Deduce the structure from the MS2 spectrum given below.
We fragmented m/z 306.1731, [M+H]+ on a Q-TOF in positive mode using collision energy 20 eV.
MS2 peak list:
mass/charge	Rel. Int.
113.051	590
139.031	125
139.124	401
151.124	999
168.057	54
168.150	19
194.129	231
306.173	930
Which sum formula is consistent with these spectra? C15H20FN5O. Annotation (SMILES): CCc1nn(C)c(CC)c1CNC(=O)Nc1ccncc1F.
